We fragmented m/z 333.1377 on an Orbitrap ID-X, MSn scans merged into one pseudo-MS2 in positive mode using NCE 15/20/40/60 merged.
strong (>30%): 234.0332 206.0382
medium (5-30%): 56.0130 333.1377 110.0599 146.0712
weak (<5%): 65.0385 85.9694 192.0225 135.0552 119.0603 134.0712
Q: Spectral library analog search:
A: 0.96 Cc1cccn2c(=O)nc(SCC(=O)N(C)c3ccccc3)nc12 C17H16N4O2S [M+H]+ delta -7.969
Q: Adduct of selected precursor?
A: [M+H]+
Q: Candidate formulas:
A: C16H20N4O2S (-0.8 ppm), C10H19F3N4O5 (-1.0 ppm), C24H16N2 (-2.8 ppm), C13H21FN4O3S (-4.3 ppm); 30 CHNOPSFCl formulas within 5 ppm
Q: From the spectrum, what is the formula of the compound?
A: C16H20N4O2S
Q: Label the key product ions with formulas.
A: 234.0332 C10H8N3O2S+; 206.0382 C9H8N3OS+; 56.0130 C2H2NO+
Q: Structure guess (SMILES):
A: Cc1cccn2c(=O)nc(SCC(=O)NC3CCCCC3)nc12
